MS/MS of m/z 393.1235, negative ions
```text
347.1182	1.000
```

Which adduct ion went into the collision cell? [M+HCOO]-
Which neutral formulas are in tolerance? C14H22F2N4S2 (-0.3 ppm), C16H20N4O3S (-0.9 ppm), C16H26ClO4P (-1.2 ppm), C13H21FN4O4S (-4.2 ppm), C8H19ClF2N8O3 (+4.7 ppm); 42 CHNOPSFCl formulas within 5 ppm
Suggest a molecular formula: C16H20N4O3S
Precursor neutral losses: CH2O2 (formic acid from the adduct) to 347.1182
Structure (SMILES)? Cn1ccc(CNS(=O)(=O)c2ccc3c(c2)C(C)(C)CC(=O)N3)n1
Which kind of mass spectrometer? Orbitrap ID-X
Which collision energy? 15% (normalized)
